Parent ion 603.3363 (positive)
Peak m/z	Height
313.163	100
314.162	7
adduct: [2M+Na]+
formula: C15H22N4O2
instrument: Bruker timsTOF Pro 2
collision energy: 20 eV
ccs: 245.6
